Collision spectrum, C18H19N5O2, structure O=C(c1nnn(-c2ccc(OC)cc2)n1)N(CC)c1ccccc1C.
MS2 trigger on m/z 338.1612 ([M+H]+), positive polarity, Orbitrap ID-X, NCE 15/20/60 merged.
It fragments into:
picco 122.0597 int. 1000
picco 95.0487 int. 335
picco 135.0551 int. 235
picco 162.0912 int. 175
picco 338.1602 int. 112
picco 134.0598 int. 90
picco 92.0252 int. 78
picco 125.0594 int. 60
picco 105.0443 int. 53
picco 91.0538 int. 38
picco 108.0440 int. 37
picco 310.1555 int. 36
